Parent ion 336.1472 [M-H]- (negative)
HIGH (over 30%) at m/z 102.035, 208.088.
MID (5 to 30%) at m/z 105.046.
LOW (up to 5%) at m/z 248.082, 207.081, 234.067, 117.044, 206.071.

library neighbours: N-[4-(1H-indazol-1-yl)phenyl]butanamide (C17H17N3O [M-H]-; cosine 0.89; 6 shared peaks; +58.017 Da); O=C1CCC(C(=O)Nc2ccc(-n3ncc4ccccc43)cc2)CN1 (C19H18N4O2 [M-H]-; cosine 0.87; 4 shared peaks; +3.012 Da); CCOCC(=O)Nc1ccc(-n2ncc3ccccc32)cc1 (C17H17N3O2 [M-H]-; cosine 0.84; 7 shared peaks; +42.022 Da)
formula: C18H19N5O2
smiles: CNC(=O)NCCC(=O)Nc1ccc(-n2ncc3ccccc32)cc1
name: N-[4-(1H-indazol-1-yl)phenyl]-3-[(methylcarbamoyl)amino]propanamide
instrument: Bruker timsTOF Pro 2
collision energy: 60 eV
ccs: 190.5
